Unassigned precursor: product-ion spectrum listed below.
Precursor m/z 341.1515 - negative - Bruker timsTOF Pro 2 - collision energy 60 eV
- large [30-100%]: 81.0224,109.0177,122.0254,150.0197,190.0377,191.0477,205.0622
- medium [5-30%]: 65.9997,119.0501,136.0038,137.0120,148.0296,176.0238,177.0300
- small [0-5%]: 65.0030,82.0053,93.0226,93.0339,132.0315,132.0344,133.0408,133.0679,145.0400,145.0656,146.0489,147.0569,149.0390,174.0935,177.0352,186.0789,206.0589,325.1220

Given [M-H]-, one obtains M = 341.1515 + 1.0073 = 342.1588 Da.
The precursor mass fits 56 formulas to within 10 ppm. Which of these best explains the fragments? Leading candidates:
C12H22N8O2S +0.4 ppm, 99%
C16H23FN2O5 -0.9 ppm, 99%
C19H22N2O4 +2.4 ppm, 100%
C13H23N6O3P +5.4 ppm, 99%
Tied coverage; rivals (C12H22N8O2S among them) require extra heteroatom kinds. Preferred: C19H22N2O4, +2.4 ppm, RDBE 10.
Going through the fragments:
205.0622 C10H9N2O3-, loss of C9H12O
191.0477 C9H7N2O3-, loss of C10H14O
190.0377 C9H6N2O3-, loss of C10H15O
150.0197 C7H4NO3-, loss of C12H17NO
137.0120 C6H3NO3-, loss of C13H18NO
122.0254 C6H4NO2-, loss of C13H17NO2
119.0501 C8H7O-, loss of C11H14N2O3
109.0177 C5H3NO2-, loss of C14H18NO2
81.0224 C4H3NO-, loss of C15H18NO3
Correct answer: c1(C2CCN(C(=O)c3c[nH]c(=O)cc3OC)CC2)cccc(OC)c1 with formula C19H22N2O4
